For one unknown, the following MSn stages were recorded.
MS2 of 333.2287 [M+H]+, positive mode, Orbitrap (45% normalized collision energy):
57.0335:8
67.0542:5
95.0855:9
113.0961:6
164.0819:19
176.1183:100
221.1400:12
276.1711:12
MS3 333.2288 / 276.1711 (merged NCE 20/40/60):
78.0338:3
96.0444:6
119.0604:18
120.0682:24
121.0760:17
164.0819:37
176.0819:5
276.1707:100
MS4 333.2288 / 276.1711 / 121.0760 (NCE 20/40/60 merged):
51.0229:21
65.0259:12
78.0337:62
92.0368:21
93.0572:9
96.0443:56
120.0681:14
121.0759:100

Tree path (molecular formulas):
C18H29N4O2+, minus C3H7N gives C15H22N3O2+, minus C8H13NO2 gives C7H9N2+
Question: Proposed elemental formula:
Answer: C18H28N4O2
Question: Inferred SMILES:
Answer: CN1CCN(c2cccc(C(=O)NCC3(C)CCCCO3)n2)CC1
